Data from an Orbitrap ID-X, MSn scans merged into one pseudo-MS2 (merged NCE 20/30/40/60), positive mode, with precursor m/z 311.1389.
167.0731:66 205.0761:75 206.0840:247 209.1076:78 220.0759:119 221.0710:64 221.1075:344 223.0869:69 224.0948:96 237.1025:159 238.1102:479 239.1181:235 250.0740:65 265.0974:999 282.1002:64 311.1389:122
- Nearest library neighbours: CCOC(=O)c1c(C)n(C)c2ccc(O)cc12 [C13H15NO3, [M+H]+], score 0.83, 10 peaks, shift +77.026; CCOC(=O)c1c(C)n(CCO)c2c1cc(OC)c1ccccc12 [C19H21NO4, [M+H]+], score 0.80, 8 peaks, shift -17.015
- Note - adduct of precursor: [M+H]+
- Molecular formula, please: C18H18N2O3
- Which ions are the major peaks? 265.0974 C16H13N2O2+; 239.1181 C15H15N2O+; 238.1102 C15H14N2O+; 221.1075 C15H13N2+; 206.0840 C14H10N2+
- Any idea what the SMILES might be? CCOC(=O)c1c(C)[nH]c(C=C2C(=O)Nc3ccccc32)c1C
- Any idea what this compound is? VEGF Receptor 2 Kinase Inhibitor I
